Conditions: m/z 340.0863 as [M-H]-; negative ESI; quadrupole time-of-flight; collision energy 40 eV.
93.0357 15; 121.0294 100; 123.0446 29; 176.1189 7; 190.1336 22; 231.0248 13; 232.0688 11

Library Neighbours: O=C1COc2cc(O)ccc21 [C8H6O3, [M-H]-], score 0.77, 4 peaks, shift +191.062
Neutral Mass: 341.0933
Candidate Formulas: C15H19NO6S (+0.8 ppm), C10H20ClN5O4S (+3.3 ppm), C11H21ClFN5S2 (+7.3 ppm); 78 CHNOPSFCl formulas within 10 ppm
Formula: C15H19NO6S
Fragments: 123.0446 C7H7O2-, 121.0294 C7H5O2-, 93.0357 C6H5O-
Smiles: COc1cccc(OC)c1S(=O)(=O)N1C2CCC1C(C(=O)O)C2
